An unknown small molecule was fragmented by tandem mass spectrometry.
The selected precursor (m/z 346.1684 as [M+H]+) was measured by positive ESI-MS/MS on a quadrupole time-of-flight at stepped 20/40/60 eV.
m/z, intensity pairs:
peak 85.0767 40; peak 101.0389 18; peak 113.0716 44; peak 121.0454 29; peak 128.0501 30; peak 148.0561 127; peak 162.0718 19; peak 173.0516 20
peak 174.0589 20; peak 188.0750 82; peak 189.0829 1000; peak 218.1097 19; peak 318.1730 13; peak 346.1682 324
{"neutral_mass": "345.1601", "precursor_ion": "C17H21FN5O2+", "fragments": "189.0829 C11H10FN2+, 188.0750 C11H9FN2+, 148.0561 C9H7FN+, 113.0716 C5H9N2O+, 85.0767 C4H9N2+", "formula": "C17H20FN5O2", "rdbe": "10", "groups": "amide; lactam; tertiary amine; benzene ring; piperazine; imidazole; aryl fluoride", "smiles": "Cn1ccnc1C(NC(=O)CN1CCNC(=O)C1)c1ccc(F)cc1"}
